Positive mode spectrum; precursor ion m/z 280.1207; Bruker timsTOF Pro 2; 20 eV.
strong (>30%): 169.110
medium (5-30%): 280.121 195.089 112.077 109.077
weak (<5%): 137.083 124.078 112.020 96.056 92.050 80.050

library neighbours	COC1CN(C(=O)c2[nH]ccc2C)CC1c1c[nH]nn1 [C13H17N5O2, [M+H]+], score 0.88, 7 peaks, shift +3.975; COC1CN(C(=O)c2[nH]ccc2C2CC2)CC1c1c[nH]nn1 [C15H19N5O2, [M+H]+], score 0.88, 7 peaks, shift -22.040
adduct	[M+H]+
neutral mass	279.1132
candidate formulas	C12H14FN5O2 (+1.0 ppm), C14H18ClN3O (-1.5 ppm), C11H18FNO6 (+5.8 ppm); 21 CHNOPSFCl formulas within 10 ppm
formula	C12H14FN5O2
fragments	195.089 C8H11N4O2+; 112.077 C6H10NO+; 80.050 C5H6N+
groups	amide, methoxy, pyrrolidine, aryl fluoride
smiles	COC1CN(C(=O)c2cc(F)c[nH]2)CC1c1c[nH]nn1
